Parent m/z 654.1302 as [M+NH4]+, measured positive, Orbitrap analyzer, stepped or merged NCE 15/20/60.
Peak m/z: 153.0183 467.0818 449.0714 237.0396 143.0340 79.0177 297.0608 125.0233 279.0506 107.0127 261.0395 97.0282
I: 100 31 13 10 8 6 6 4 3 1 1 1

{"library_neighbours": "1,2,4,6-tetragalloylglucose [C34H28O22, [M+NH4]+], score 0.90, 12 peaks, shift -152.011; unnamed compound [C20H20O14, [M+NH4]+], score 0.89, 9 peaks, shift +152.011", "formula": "C27H24O18", "fragments": "467.0818 C20H19O13+, 449.0714 C20H17O12+, 237.0396 C11H9O6+, 153.0183 C7H5O4+, 143.0340 C6H7O4+", "rdbe": "16", "class": "Phenylpropanoids and polyketides / Tannins", "groups": "ester; phenol; alcohol; glycoside; benzene ring", "name": "1,2,6-Trigalloylglucose", "smiles": "O=C(OCC1OC(OC(=O)c2cc(O)c(O)c(O)c2)C(OC(=O)c2cc(O)c(O)c(O)c2)C(O)C1O)c1cc(O)c(O)c(O)c1", "reported_from": "Punica granatum, Juglans mandshurica, Oenothera laciniata and others"}
